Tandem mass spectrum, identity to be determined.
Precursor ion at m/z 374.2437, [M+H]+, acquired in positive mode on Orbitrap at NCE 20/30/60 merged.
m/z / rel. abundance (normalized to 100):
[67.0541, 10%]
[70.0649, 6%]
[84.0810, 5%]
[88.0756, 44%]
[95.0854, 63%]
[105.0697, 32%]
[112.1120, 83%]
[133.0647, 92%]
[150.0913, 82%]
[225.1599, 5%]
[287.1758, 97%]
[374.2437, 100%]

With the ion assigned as [M+H]+, the free molecule has mass 374.2437 - 1.0073 = 373.2364.
Accurate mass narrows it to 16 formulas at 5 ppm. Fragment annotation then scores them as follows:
C21H31N3O3 -0.3 ppm, 100%
C14H31N9OS -2.2 ppm, 100%
C15H32N7O2P +2.4 ppm, 100%
C14H28FN9O2 +3.8 ppm, 100%
Coverage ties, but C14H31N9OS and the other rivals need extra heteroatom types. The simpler C21H31N3O3 is right (-0.3 ppm; RDBE 8).
MS2 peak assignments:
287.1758 C17H23N2O2+, loss of morpholine (C4H9NO)
150.0913 C9H12NO+, loss of C12H20N2O2
133.0647 C9H9O+, loss of C12H23N3O2
112.1120 C7H14N+, loss of C14H18N2O3
105.0697 C8H9+, loss of C13H23N3O3
95.0854 C7H11+, loss of C14H21N3O3
88.0756 C4H10NO+, loss of C17H22N2O2
Substructures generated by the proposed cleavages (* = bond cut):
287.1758 *C1(CNC(=O)NC2COc3ccccc3C2)CCCCC1
150.0913 *NC1COc2ccccc2C1
133.0647 *C1COc2ccccc2C1
112.1120 *NCC1(*)CCCCC1
Everything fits O=C(NCC1(N2CCOCC2)CCCCC1)NC1COc2ccccc2C1, a C21H31N3O3 molecule.
Other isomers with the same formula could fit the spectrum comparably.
